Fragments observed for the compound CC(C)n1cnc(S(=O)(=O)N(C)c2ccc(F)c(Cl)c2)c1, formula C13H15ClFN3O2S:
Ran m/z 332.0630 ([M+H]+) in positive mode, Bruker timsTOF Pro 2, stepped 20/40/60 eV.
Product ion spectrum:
picco 111.0925: 4 (C6H11N2+), picco 123.0490: 3, picco 129.9990: 2, picco 130.9917: 4 (C3H3N2O2S+), picco 158.0180: 77, picco 159.0254: 100, picco 173.0386: 22 (C6H9N2O2S+), picco 175.0545: 3 (C6H11N2O2S+), picco 332.0637: 26 (C13H16ClFN3O2S+)
Ion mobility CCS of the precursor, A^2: 172.5
